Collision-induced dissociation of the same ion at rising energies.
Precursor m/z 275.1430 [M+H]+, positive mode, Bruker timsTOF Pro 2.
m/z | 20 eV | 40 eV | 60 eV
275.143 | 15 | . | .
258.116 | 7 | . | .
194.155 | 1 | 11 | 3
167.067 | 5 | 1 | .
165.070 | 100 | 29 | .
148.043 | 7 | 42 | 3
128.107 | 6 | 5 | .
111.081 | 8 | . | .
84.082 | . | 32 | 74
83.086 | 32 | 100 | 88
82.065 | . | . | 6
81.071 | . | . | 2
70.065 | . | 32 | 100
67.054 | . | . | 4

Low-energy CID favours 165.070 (C5H13N2O2S+), whereas high-energy CID favours 70.065 (C4H8N+).
Fragmentation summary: 194.155 C12H20NO+; 165.070 C5H13N2O2S+; 148.043 C5H10NO2S+; 84.082 C5H10N+; 83.086 C6H11+; 70.065 C4H8N+
Elemental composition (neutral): C12H22N2O3S
Proposed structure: O=S(N)(=O)CC1CCCN1C(=O)C1CCCCC1
